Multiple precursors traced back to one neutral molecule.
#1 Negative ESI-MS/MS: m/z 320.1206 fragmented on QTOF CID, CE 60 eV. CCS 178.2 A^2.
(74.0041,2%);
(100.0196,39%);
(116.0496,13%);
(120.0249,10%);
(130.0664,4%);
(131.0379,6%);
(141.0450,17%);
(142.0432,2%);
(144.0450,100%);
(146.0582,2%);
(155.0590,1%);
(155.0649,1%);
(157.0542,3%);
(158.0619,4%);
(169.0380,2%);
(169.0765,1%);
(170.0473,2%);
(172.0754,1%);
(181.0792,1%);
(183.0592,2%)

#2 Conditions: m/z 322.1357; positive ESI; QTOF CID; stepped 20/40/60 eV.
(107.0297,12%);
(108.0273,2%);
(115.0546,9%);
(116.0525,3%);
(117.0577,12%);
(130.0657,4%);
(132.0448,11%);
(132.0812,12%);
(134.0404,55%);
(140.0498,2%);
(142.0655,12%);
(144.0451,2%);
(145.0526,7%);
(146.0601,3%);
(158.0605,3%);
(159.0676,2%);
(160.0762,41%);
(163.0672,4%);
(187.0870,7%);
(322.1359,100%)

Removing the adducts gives 321.1279 from 320.1206 as [M-H]-; 321.1284 from 322.1357 as [M+H]+.
formula	C19H16FN3O
fragments	from the [M-H]- precursor, 144.0450 C9H6NO-, 141.0450 C9H5N2-, 120.0249 C7H3FN-, 116.0496 C8H6N-, 100.0196 C7H2N-
smiles	N#Cc1ccc(CN2CCC3(C2)C(=O)Nc2ccccc23)c(F)c1
